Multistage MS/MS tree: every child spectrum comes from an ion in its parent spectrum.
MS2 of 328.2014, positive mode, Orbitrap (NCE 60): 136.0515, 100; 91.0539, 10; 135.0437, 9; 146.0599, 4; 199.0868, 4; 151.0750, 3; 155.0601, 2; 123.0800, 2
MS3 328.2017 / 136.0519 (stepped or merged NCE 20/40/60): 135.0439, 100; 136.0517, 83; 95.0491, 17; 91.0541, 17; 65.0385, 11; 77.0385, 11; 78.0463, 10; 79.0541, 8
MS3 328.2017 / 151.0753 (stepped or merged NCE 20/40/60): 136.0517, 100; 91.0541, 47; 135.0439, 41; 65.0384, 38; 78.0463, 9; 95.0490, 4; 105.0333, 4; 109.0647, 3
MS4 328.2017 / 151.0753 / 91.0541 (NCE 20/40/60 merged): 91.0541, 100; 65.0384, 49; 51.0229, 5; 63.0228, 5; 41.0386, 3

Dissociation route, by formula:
C19H26N3O2+, minus C11H18N3 gives C8H8O2+
C19H26N3O2+, minus C10H15N3 gives C9H11O2+, minus C2H4O2 gives C7H7+
- What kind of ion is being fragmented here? [M+H]+
- Which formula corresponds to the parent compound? C19H25N3O2
- SMILES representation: COc1cccc(CN2CCN(Cc3cccnc3)CC2)c1OC
- Name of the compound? 1-(2,3-dimethoxybenzyl)-4-(pyridin-3-ylmethyl)piperazine
